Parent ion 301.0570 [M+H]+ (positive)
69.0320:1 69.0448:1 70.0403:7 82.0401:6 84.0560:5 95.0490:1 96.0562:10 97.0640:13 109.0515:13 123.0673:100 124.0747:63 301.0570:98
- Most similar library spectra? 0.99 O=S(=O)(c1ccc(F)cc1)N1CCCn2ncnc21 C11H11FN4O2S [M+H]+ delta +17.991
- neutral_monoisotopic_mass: 300.0493
- Formula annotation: C11H10F2N4O2S
- Structure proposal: O=S(=O)(c1cccc(F)c1F)N1CCCn2ncnc21
- Name: 4-(2,3-difluorobenzenesulfonyl)-4H,5H,6H,7H-[1,2,4]triazolo[1,5-a]pyrimidine
- Instrument: Bruker timsTOF Pro 2
- Which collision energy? stepped 20/40/60 eV
- Collision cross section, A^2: 154.2
